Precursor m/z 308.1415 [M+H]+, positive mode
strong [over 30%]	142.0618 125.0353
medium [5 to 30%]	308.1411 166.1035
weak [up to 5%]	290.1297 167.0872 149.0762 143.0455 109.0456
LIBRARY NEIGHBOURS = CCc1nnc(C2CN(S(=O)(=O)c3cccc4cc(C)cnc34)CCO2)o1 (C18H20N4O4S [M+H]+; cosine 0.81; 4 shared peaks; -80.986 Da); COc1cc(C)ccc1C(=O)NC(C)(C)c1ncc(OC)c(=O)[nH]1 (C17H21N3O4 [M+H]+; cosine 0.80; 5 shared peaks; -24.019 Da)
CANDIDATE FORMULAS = C16H22NO3P (+1.6 ppm), C15H18FN3O3 (+3.3 ppm), C23H17N (-6.1 ppm), C15H21ClF3N (+9.0 ppm), C13H18ClN7 (+9.8 ppm); 35 CHNOPSFCl formulas within 10 ppm
FORMULA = C15H18FN3O3
FRAGMENTS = 166.1035 C10H13FN+; 109.0456 C7H6F+
GROUPS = amide; alcohol; benzene ring; pyrazole; aryl fluoride
SMILES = Cn1nc(C(=O)NC(C)(CO)Cc2ccccc2F)cc1O
INSTRUMENT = Bruker timsTOF Pro 2
COLLISION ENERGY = 20 eV
CCS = 168.6
